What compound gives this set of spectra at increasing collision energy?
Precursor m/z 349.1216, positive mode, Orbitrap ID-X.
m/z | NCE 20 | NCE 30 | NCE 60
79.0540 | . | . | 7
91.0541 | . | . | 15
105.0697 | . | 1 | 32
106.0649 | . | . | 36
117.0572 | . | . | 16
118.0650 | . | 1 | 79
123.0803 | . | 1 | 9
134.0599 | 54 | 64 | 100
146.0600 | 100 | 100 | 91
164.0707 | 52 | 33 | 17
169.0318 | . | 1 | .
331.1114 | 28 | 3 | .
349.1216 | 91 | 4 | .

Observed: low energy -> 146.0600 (C9H8NO+) base peak; high energy -> 134.0599 (C8H8NO+) base peak.
Precursor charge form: [M+H]+
From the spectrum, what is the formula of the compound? C17H20N2O4S
Tentative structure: Cc1ccc(C)c(S(=O)(=O)NCC(Cc2ccccn2)C(=O)O)c1
